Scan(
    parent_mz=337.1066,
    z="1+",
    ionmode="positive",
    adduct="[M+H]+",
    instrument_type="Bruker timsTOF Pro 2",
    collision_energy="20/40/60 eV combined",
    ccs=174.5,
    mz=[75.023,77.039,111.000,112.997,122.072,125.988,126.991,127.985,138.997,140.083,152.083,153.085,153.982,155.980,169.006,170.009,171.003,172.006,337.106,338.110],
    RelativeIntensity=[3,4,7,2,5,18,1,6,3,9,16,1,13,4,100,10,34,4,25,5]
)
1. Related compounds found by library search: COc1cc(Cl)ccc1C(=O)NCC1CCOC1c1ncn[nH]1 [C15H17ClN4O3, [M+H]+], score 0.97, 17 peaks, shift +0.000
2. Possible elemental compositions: C15H17ClN4O3 (+1.2 ppm), C13H16ClF3N4O (+8.5 ppm), C11H13ClN10O (+9.2 ppm); 93 CHNOPSFCl formulas within 10 ppm
3. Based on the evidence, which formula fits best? C15H17ClN4O3
4. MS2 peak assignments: 169.006 C8H6ClO2+; 152.083 C7H10N3O+; 140.083 C6H10N3O+; 122.072 C6H8N3+; 111.000 C6H4Cl+; 77.039 C6H5+
5. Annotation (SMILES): C(=O)(NCC1CCOC1c1ncn[nH]1)c1c(Cl)cccc1OC
